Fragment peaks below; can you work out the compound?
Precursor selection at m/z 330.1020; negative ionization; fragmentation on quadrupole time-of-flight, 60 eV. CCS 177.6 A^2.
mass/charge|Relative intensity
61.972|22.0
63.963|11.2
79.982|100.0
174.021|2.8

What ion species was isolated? [M-H]-. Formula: C14H21NO6S. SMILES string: Cc1cc(S(=O)(=O)NCC(C(=O)O)C2CCOCC2)c(C)o1.
